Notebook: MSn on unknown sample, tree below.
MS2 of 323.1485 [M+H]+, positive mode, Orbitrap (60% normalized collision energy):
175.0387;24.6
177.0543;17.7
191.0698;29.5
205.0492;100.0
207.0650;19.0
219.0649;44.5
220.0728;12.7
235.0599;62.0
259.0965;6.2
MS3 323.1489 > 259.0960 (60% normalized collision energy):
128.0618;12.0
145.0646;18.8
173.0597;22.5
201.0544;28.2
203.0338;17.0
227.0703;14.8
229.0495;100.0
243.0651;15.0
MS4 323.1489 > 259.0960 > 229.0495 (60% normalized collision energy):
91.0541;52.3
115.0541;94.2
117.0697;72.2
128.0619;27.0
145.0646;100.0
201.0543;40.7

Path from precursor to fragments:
C17H23O6+ -(C2H8O2)-> C15H15O4+ -(C2H6)-> C13H9O4+
Question: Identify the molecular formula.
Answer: C17H22O6
Question: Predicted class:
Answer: Phenylpropanoids and polyketides / Coumarins and derivatives
Question: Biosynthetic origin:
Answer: Shikimates and Phenylpropanoids; Coumarins; Simple coumarins
Question: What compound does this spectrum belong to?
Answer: 6-[(2S)-2-hydroxy-3-methoxy-3-methylbutyl]-5,7-dimethoxychromen-2-one
Question: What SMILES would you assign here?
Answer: COc1cc2oc(=O)ccc2c(OC)c1CC(O)C(C)(C)OC
Question: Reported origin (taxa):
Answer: Toddalia asiatica
